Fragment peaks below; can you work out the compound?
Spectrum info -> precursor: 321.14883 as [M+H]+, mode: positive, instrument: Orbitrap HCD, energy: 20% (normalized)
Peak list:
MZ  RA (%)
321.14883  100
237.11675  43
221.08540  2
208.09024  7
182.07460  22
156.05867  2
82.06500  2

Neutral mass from [M+H]+: 321.14883 - 1.0073 = 320.1416 Da.
Against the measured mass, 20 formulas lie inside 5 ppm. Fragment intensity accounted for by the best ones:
C13H22ClFN4O2 +0.1 ppm, 100%
C12H22FN4O3P +0.6 ppm, 100%
C14H20N6OS -1.2 ppm, 100%
C11H18F2N6O3 +2.2 ppm, 100%
In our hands C14H20N6OS and C11H18F2N6O3 covered the product ions equally; we went with C14H20N6OS (-1.2 ppm, RDBE 8).
What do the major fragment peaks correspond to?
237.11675 C11H17N4S+, loss of C3H4N2O
208.09024 C10H14N3S+, loss of C4H7N3O
182.07460 C8H12N3S+, loss of C6H9N3O
Answer: C14H20N6OS, CSc1ncc(C)c(N2CCN(Cc3noc(C)n3)CC2)n1
